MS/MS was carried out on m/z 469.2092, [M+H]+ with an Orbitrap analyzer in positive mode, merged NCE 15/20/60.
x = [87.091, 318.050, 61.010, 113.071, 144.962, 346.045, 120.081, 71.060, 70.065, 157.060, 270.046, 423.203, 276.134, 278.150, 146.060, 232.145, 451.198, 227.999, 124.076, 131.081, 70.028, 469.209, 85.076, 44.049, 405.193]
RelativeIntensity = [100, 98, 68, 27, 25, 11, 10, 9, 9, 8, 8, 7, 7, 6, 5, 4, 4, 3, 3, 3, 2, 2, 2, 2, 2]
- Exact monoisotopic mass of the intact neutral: 468.2009
- Deduce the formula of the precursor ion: C24H29N4O6+
- Assign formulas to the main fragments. 120.081 C8H10N+, 113.071 C5H9N2O+, 87.091 C4H11N2+, 71.060 C3H7N2+, 70.065 C4H8N+
- Calculated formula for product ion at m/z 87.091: C4H11N2+
- Name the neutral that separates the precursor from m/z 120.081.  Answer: C16H19N3O6
- Signature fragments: 120.081 = phenylalanine immonium
- Suggest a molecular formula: C24H28N4O6
- Degrees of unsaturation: 13
- List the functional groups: carboxylic acid; urea; benzene ring; piperazine
- Canonical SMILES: O=C(O)C(Cc1ccccc1)NC(=O)N1CCN(C(=O)NC(Cc2ccccc2)C(=O)O)CC1
